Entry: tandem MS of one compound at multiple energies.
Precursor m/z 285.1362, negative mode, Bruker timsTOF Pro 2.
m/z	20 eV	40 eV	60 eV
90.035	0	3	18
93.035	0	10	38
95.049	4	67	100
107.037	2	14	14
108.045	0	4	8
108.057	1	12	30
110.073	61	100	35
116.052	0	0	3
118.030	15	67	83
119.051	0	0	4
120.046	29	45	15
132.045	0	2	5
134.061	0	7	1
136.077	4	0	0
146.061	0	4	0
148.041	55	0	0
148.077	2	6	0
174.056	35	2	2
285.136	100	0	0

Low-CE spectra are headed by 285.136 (C15H17N4O2-); high-CE spectra are headed by 95.049 (C6H7O-).
1. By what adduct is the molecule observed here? [M-H]-
2. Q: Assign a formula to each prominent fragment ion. 174.056 C10H8NO2-; 148.041 C8H6NO2-; 120.046 C7H6NO-; 118.030 C7H4NO-; 110.073 C5H8N3-; 108.057 C5H6N3-; 95.049 C6H7O-; 93.035 C6H5O-
3. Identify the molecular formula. C15H18N4O2
4. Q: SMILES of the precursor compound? Cc1cc(NC(=O)CN2CCOc3ccccc32)n(C)n1
